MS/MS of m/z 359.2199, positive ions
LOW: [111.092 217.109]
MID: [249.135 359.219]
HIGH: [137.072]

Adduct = [M+H]+
Candidate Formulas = C18H26N6O2 (+2.5 ppm), C10H30N8O4S (+4.3 ppm), C23H26N4 (-8.7 ppm), C16H25F3N6 (+9.3 ppm); 39 CHNOPSFCl formulas within 10 ppm
Formula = C18H26N6O2
Precursor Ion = C18H27N6O2+
Fragments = 249.135 C12H17N4O2+; 137.072 C7H9N2O+
Groups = amide, methoxy, pyrrolidine, pyrazole
Smiles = COCc1n[nH]c(C2CN(C(=O)c3c(C)nn(C)c3C)CC2C2CC2)n1
Instrument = Bruker timsTOF Pro 2
Collision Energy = 20 eV
Ccs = 188.3
